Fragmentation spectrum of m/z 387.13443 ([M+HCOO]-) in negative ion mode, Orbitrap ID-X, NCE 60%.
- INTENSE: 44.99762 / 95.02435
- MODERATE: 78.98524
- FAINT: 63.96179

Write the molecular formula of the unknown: C14H22N4O4S. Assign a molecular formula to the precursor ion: C15H23N4O6S-. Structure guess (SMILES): CN(CC(=O)NC1CCC(Oc2ncccn2)CC1)S(C)(=O)=O.
